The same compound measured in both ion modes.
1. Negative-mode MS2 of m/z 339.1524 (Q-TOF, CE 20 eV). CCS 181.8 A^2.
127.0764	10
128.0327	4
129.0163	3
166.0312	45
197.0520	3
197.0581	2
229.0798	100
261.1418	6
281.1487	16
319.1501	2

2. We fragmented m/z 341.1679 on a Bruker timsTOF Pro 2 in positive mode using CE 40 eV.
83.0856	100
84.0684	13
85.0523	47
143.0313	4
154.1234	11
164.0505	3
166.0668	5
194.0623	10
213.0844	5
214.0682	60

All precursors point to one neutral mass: 340.1597 from 339.1524 as [M-H]-, 340.1606 from 341.1679 as [M+H]+.
- Neutral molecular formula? C17H22F2N2O3
- Product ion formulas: from the [M-H]- precursor, 281.1487 C15H19F2N2O-, 229.0798 C10H11F2N2O2-, 166.0312 C8H5FNO2-
- Compound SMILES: O=C(COc1cc(F)ccc1F)NCCNC(=O)C1CCCCC1
- Proposed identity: N-[2-(cyclohexylformamido)ethyl]-2-(2,5-difluorophenoxy)acetamide
